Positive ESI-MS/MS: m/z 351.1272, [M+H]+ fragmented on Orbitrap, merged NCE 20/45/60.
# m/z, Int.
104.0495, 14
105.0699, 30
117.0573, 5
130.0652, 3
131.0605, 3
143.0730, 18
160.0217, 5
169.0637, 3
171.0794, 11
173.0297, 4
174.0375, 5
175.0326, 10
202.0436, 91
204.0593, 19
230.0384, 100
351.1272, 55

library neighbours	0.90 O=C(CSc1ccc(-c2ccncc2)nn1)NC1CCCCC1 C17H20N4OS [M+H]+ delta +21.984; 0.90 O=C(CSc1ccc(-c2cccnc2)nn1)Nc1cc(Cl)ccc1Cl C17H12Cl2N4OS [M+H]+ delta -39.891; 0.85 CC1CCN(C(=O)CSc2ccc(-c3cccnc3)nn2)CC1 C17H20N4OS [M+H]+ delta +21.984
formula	C19H18N4OS
fragments	230.0384 C11H8N3OS+; 204.0593 C10H10N3S+; 202.0436 C10H8N3S+; 160.0217 C9H6NS+; 143.0730 C10H9N+; 117.0573 C8H7N+; 105.0699 C8H9+; 104.0495 C7H6N+
groups	amide, thioether, benzene ring, pyridine
smiles	Cc1ccc(CNC(=O)CSc2ccc(-c3ccncc3)nn2)cc1
